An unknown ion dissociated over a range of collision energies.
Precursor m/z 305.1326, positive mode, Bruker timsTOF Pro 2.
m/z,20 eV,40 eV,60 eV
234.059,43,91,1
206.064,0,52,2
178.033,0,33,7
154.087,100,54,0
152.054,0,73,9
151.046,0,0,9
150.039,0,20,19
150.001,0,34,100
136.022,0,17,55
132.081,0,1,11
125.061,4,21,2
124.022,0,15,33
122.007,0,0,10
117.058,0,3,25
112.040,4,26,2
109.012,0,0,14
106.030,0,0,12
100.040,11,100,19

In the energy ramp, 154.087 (C8H12NO2+) starts as the base peak and 150.001 (C7H4NOS+) ends as it.
ADDUCT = [M+H]+
FRAGMENTS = 234.059 C12H12NO2S+, 206.064 C11H12NOS+, 178.033 C9H8NOS+, 154.087 C8H12NO2+, 152.054 C8H10NS+, 150.039 C8H8NS+, 150.001 C7H4NOS+, 136.022 C7H6NS+
FORMULA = C16H20N2O2S
SMILES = O=C(CCC(=O)N1CCSc2ccccc21)NCC1CC1
NAME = N-(cyclopropylmethyl)-4-(3,4-dihydro-2H-1,4-benzothiazin-4-yl)-4-oxobutanamide
